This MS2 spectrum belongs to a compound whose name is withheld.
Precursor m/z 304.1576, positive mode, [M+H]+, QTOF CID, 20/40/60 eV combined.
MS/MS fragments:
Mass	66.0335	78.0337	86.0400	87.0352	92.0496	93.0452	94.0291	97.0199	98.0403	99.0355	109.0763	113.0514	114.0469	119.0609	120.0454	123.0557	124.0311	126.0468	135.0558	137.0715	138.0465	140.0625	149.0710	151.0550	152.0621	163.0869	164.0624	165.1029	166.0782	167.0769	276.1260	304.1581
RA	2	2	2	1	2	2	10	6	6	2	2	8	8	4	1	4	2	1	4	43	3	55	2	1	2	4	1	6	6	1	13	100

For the [M+H]+ case the neutral comes to 304.1576 - 1.0073 = 303.1503 Da.
Only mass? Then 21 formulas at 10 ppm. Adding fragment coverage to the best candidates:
C12H19F2N5O2 -1.2 ppm, 99%
C15H18FN5O +2.6 ppm, 99%
C13H23FN3O2P -2.9 ppm, 99%
C10H21N7O2S +8.5 ppm, 93%
Both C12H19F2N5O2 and C15H18FN5O rationalize the MS/MS pattern to the same extent, and the correct formula is C15H18FN5O (+2.6 ppm, RDBE 9).
The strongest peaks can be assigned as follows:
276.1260 C13H15FN5O+, loss of ethylene (C2H4)
166.0782 C8H9FN3+, loss of C7H10N2O
165.1029 C9H13N2O+, loss of C6H6FN3
140.0625 C6H7FN3+, loss of C9H12N2O
137.0715 C7H9N2O+, loss of C8H10FN3
123.0557 C6H7N2O+, loss of C9H12FN3
114.0469 C4H5FN3+, loss of C11H14N2O
97.0199 C4H2FN2+, loss of C11H17N3O
94.0291 C5H4NO+, loss of C10H15FN4
In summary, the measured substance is CCOc1cccc(N2CCN(c3ncc(F)cn3)CC2)n1, of composition C15H18FN5O.
